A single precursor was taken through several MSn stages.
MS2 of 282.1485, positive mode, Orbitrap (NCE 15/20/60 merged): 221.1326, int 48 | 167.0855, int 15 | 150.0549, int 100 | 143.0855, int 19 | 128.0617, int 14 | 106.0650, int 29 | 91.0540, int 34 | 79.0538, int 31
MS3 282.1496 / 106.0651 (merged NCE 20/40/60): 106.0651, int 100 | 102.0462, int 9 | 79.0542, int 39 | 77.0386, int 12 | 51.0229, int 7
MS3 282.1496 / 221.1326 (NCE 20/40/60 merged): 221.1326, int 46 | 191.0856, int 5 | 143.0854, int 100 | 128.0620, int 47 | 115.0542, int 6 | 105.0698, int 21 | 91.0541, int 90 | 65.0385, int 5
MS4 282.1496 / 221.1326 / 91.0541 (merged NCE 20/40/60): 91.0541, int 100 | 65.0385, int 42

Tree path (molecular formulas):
C18H20NO2+, minus C11H12O2 gives C7H8N+
C18H20NO2+, minus CH3NO2 gives C17H17+, minus C10H10 gives C7H7+
1. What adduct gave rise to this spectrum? [M+H]+
2. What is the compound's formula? C18H19NO2
3. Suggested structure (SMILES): CC(C)C1NC(=O)OC1(c1ccccc1)c1ccccc1
